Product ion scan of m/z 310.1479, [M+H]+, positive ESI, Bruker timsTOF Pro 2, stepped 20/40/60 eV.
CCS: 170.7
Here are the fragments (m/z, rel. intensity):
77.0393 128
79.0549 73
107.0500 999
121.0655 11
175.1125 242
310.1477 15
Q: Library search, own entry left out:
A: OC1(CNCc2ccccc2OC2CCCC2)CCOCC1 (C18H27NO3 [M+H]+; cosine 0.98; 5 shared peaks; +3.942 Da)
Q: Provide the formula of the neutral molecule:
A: C16H23NO3S
Q: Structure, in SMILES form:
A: C1CS(=O)(=O)CCN1Cc1ccccc1OC1CCCC1
Q: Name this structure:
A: 4-{[2-(cyclopentyloxy)phenyl]methyl}-1lambda6-thiomorpholine-1,1-dione
